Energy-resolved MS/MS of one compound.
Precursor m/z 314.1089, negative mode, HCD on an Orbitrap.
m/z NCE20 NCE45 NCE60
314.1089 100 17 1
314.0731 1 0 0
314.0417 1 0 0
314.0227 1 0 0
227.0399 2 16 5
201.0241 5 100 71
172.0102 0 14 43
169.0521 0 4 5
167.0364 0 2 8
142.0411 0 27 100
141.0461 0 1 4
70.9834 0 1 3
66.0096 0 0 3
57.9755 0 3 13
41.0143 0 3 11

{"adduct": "[M-H]-", "formula": "C15H17N5OS", "smiles": "c1ccc2c(c1)[nH]c1nc(SCCN3CCOCC3)nnc12"}
